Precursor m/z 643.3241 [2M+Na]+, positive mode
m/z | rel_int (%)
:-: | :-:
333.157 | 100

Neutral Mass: 310.1681
Formula: C19H22N2O2
Instrument: Bruker timsTOF Pro 2
Collision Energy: 40 eV
Ccs: 257.4
